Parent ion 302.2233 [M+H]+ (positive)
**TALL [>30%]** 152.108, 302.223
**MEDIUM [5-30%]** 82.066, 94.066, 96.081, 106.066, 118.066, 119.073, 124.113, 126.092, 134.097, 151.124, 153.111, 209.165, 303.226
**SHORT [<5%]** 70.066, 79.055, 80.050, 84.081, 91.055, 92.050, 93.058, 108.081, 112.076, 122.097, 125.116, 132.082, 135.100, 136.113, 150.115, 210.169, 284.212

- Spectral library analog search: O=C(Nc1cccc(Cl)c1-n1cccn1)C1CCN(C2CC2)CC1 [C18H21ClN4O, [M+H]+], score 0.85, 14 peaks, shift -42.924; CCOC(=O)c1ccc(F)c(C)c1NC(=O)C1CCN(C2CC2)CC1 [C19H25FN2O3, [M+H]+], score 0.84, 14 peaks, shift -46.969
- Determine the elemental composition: C18H27N3O
- Assigned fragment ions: 209.165 C12H21N2O+; 152.108 C9H14NO+; 124.113 C8H14N+
- Annotated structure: CC(CNc1ccccc1)NC(=O)C1CCN(C2CC2)CC1
- Instrument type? Bruker timsTOF Pro 2
- Which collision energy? stepped 20/40/60 eV
- Collision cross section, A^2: 171.3
